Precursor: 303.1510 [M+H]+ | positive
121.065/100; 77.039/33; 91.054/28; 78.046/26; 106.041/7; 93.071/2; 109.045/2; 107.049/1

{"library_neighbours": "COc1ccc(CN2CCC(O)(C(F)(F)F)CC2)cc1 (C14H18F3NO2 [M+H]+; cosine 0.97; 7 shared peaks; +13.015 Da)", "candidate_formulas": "C19H23ClO (-0.1 ppm), C12H22F4N2S (-0.9 ppm), C17H19FN2O2 (+2.2 ppm), C12H19F5N2O (+6.5 ppm); 30 CHNOPSFCl formulas within 10 ppm", "formula": "C17H19FN2O2", "smiles": "COc1ccc(CN(C)C(=O)NCc2ccccc2F)cc1", "instrument": "Bruker timsTOF Pro 2", "collision_energy": "60 eV", "ccs": "167.1"}
